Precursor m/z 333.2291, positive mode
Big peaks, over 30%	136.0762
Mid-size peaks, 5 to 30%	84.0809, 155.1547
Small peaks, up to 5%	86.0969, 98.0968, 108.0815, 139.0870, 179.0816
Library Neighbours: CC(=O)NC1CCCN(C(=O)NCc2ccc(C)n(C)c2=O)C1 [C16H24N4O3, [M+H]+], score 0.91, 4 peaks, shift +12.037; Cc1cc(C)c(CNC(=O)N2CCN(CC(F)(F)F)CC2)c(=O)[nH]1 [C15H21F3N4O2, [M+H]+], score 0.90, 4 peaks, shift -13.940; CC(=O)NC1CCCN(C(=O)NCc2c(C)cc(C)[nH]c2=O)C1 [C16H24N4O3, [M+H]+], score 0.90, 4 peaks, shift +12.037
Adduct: [M+H]+
Formula: C18H28N4O2
Smiles: Cc1ccc(CNC(=O)N2CCN(C3CC3)CC(C)C2)c(=O)n1C
Name: 4-cyclopropyl-N-[(1,6-dimethyl-2-oxo-1,2-dihydropyridin-3-yl)methyl]-6-methyl-1,4-diazepane-1-carboxamide
Instrument: Bruker timsTOF Pro 2
Collision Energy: 40 eV
Ccs: 177.7
